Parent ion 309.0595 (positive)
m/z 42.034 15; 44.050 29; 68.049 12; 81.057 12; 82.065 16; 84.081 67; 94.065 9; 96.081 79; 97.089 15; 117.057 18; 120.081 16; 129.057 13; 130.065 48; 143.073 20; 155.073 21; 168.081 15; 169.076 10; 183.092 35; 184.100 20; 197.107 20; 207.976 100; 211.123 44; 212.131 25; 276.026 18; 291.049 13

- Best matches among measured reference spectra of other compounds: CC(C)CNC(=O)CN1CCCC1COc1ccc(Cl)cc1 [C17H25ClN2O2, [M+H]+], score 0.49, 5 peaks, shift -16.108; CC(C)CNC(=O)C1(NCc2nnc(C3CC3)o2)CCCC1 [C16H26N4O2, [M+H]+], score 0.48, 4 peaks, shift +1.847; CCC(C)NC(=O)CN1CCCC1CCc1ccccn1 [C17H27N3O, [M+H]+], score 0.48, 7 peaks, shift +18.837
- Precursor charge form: [M+H]+
- Provide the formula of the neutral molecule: C14H17BrN2O
- Parent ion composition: C14H18BrN2O+
- Can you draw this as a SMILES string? CN1CCCC1C(O)c1c[nH]c2ccc(Br)cc12
- Molecule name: (S)-(5-bromo-1H-indol-3-yl)((R)-1-methylpyrrolidin-2-yl)methanol
- MS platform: Orbitrap ID-X
- CE: NCE 60%
